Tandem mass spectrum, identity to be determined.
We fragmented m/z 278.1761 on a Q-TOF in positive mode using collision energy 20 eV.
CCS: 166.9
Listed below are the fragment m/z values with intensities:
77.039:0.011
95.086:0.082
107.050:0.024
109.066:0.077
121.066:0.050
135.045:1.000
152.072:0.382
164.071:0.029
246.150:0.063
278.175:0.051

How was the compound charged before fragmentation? [M+H]+
Elemental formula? C16H23NO3
Compound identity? 3-methoxy-N-{2-[1-(methoxymethyl)cyclobutyl]ethyl}benzamide
Suggested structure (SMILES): O(C)CC1(CCNC(=O)c2cccc(OC)c2)CCC1
